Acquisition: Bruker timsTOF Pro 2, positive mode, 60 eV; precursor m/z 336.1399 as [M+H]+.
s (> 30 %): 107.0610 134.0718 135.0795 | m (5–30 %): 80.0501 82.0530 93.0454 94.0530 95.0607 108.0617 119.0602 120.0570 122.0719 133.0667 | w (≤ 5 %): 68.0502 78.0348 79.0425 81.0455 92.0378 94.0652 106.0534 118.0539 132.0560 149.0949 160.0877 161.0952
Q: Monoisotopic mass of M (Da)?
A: 335.1313
Q: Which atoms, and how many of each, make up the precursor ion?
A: C16H20ClFN5+
Q: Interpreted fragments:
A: 135.0795 C7H9N3+; 134.0718 C7H8N3+; 122.0719 C6H8N3+; 119.0602 C7H7N2+; 95.0607 C5H7N2+; 93.0454 C5H5N2+; 82.0530 C4H6N2+; 80.0501 C5H6N+
Q: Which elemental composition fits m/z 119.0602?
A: C7H7N2+
Q: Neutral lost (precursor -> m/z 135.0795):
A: C9H11ClFN2
Q: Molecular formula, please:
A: C16H19ClFN5
Q: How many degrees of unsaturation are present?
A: 9
Q: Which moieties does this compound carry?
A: tertiary amine, aniline nitrogen, benzene ring, piperazine, pyrimidine, aryl fluoride, aryl chloride
Q: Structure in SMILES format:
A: CN1CCN(c2ncc(CNc3ccc(Cl)c(F)c3)cn2)CC1
